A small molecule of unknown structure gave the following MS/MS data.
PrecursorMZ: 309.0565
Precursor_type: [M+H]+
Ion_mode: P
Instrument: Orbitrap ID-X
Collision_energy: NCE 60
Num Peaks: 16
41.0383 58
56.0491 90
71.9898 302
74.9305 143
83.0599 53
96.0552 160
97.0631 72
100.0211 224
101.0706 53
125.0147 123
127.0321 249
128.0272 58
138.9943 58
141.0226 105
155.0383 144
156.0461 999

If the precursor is [M+H]+, then M = 309.0565 - 1.0073 = 308.0492 Da.
Formula: C13H13ClN4OS, -2.1 ppm, RDBE 9 (one of 40 candidates at 5 ppm).
Peak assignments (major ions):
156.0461 C5H8N4S+, loss of C8H6ClO
155.0383 C5H7N4S+, loss of C8H7ClO
141.0226 C4H5N4S+, loss of C9H9ClO
125.0147 C7H6Cl+, loss of C6H8N4OS; chlorobenzyl
96.0552 C4H6N3+, loss of C9H8ClNOS
71.9898 C2H2NS+, loss of C11H12ClN3O
56.0491 C3H6N+, loss of C10H8ClN3OS
Identified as O=C(CSC1=NNC2=NCCCN21)c1ccc(Cl)cc1 (molecular formula C13H13ClN4OS).
